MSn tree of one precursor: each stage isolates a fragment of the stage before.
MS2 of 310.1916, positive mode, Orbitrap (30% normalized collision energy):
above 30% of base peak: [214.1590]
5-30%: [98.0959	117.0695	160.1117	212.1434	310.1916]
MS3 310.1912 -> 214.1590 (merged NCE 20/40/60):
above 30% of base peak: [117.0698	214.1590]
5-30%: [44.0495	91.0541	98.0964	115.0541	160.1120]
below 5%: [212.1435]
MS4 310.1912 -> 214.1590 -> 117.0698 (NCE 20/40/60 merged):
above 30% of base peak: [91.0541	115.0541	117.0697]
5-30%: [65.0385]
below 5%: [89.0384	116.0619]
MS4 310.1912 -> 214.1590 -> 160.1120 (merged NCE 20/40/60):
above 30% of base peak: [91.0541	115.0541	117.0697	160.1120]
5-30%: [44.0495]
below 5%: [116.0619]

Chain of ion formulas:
C19H24N3O+ -(C4H4N2O)-> C15H20N+ -(C6H11N)-> C9H9+
C19H24N3O+ -(C4H4N2O)-> C15H20N+ -(C4H6)-> C11H14N+
Q: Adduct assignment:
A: [M+H]+
Q: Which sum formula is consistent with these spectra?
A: C19H23N3O
Q: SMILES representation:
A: c1cnc(OCC2CCCN(C3Cc4ccccc4C3)C2)nc1
